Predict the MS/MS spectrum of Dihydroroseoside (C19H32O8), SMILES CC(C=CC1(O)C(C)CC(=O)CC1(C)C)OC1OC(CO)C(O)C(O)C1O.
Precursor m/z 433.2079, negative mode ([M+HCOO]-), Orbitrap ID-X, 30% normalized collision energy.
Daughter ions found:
major (> 30 %): 44.9979 225.1489
moderate (5–30 %): 71.0135 101.0242 113.0242 161.0453
minor (≤ 5 %): 59.0135 73.0292 89.0242 153.0920 387.2011
